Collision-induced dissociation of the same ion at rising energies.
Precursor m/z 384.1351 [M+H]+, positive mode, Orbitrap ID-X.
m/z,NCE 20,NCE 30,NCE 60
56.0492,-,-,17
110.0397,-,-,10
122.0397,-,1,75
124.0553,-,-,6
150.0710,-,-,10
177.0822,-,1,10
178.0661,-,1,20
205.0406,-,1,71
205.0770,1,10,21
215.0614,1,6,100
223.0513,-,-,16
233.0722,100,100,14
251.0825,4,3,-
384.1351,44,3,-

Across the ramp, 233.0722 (C12H10FN2O2+) is the base peak at the low end and 215.0614 (C12H8FN2O+) at the high end.
{"fragments": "233.0722 C12H10FN2O2+; 215.0614 C12H8FN2O+; 205.0770 C11H10FN2O+; 205.0406 C10H6FN2O2+", "formula": "C20H18FN3O4", "smiles": "CCOc1cn(-c2ccc(F)cc2)nc1C(=O)Nc1ccc2c(c1)OCCO2"}
